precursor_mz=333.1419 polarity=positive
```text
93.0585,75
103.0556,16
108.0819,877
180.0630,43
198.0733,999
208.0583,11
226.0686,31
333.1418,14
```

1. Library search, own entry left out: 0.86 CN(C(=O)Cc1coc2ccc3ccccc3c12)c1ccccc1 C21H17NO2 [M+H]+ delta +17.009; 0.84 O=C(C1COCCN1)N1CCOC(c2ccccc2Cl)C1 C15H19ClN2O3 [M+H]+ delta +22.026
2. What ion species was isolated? [M+H]+
3. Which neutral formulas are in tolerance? C19H22FO2P (+1.4 ppm), C18H18F2N2O2 (+3.0 ppm), C15H22F2N2O2S (-7.2 ppm), C13H21FN4O3S (+8.4 ppm); 61 CHNOPSFCl formulas within 10 ppm
4. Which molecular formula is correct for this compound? C18H18F2N2O2
5. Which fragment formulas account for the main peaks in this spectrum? 226.0686 C11H10F2NO2+, 198.0733 C10H10F2NO+, 180.0630 C10H8F2N+
6. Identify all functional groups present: amide; benzene ring
7. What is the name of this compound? (2S)-2-(2,2-difluoroacetamido)-N-methyl-N,3-diphenylpropanamide
8. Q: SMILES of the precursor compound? CN(C(=O)C(Cc1ccccc1)NC(=O)C(F)F)c1ccccc1
9. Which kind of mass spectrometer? Bruker timsTOF Pro 2
10. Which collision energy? 20 eV
11. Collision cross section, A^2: 170.2
